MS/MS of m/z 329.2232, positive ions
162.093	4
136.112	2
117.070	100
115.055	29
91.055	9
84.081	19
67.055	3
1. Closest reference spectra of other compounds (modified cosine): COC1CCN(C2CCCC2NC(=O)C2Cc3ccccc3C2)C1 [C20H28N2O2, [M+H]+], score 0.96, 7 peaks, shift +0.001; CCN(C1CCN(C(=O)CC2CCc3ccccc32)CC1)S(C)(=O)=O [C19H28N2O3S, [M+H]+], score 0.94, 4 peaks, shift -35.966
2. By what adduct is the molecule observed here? [M+H-CH3OH]+
3. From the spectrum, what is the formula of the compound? C21H32N2O3
4. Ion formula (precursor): C20H29N2O2+
5. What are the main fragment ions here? 117.070 C9H9+, 115.055 C9H7+, 84.081 C5H10N+
6. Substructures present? amide, methoxy, tertiary amine, benzene ring, morpholine
7. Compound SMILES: COc1ccccc1C(C)(C)NC(=O)CC1(N2CCOCC2)CCCC1
8. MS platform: Bruker timsTOF Pro 2
9. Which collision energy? 60 eV
10. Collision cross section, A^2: 182.4
